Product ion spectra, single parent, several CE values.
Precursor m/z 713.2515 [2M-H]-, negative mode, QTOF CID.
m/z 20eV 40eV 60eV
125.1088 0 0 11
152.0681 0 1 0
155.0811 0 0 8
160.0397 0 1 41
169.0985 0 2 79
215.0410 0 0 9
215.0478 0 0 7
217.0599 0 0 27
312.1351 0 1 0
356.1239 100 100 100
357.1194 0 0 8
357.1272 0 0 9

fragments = 217.0599 C9H8F3N2O-; 169.0985 C8H13N2O2-; 125.1088 C7H13N2-
formula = C16H18F3N3O3
smiles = N1(CC(=O)Nc2ccc(C(F)(F)F)cc2)C(=O)NC(CC(C)C)C1=O
